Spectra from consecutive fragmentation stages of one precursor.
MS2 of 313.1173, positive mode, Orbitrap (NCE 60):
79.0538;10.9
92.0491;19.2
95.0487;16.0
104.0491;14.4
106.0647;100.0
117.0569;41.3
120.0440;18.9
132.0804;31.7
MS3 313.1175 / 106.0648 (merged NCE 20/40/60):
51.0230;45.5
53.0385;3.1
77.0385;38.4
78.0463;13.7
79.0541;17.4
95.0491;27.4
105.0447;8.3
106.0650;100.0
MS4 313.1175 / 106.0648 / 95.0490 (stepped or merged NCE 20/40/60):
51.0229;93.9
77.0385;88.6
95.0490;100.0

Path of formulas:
C17H17N2O4+, minus C10H9NO4 gives C7H8N+
ADDUCT: [M+H]+
FORMULA: C17H16N2O4
SMILES: c1cccc(NC(=O)OCC2CN(c3ccccc3)C(=O)O2)c1
